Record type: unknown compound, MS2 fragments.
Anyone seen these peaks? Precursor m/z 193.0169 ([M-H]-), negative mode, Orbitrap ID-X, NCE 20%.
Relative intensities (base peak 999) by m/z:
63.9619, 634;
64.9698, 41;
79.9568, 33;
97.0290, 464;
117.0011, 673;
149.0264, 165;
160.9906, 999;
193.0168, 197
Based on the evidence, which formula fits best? C6H10O5S. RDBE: 2. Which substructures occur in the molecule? carboxylic acid; methoxy. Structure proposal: COC1(C(=O)O)CCS(=O)(=O)C1.
